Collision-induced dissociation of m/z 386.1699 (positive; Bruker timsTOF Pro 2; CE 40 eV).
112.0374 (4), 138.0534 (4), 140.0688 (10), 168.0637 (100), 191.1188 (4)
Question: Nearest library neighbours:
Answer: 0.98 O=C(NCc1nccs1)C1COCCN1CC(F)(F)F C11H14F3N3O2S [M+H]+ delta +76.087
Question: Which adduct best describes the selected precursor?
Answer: [M+H]+
Question: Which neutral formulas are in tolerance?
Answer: C13H26ClF2N7S (-0.2 ppm), C18H22F3N3O3 (+3.4 ppm), C14H25F2N3O7 (-8.9 ppm); 86 CHNOPSFCl formulas within 10 ppm
Question: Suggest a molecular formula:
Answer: C18H22F3N3O3
Question: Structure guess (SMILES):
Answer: Cc1ccc(N2CCN(C(=O)C3COCCN3CC(F)(F)F)CC2=O)cc1
